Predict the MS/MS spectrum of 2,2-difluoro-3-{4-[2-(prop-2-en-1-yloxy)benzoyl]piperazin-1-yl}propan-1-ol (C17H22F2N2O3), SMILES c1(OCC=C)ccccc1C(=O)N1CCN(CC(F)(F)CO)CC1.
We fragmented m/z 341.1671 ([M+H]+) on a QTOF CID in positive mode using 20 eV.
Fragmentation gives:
**large [30-100%]** 161.0602 [C10H9O2+]
**medium [5-30%]** 341.1673 [C17H23F2N2O3+],133.0288 [C8H5O2+],133.0653 [C9H9O+]
**small [0-5%]** 207.0942 [C8H13F2N2O2+],181.1152 [C7H15F2N2O+]
CCS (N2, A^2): 178.4
